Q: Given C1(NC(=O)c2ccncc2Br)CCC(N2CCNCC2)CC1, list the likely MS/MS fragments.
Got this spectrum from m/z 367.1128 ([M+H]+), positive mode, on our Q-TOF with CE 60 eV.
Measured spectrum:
183.940; 1.00 <C6H3BrNO+> / 155.945; 0.87 <C5H3BrN+> / 200.966; 0.36 <C6H6BrN2O+> / 128.935; 0.30 / 81.071; 0.27 <C6H9+> / 157.960; 0.15 <C5H5BrN+> / 79.055; 0.07 <C6H7+> / 121.041; 0.06 <C6H5N2O+>
